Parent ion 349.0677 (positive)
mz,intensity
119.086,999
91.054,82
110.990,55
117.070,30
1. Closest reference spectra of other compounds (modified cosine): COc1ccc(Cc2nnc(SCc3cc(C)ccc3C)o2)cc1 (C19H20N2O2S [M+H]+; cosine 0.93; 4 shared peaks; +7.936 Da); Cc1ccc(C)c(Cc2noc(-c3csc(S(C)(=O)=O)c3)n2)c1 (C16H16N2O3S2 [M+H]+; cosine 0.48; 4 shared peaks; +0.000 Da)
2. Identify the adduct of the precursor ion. [M+H]+
3. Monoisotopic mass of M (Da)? 348.0602
4. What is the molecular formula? C16H16N2O3S2
5. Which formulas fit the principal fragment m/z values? 119.086 C9H11+, 91.054 C7H7+
6. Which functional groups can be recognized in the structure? sulfone; benzene ring; thiophene
7. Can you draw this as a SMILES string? Cc1cc(C)cc(CS(=O)(=O)Cc2noc(-c3ccsc3)n2)c1
8. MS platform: Bruker timsTOF Pro 2
9. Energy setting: 40 eV
10. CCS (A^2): 169.3
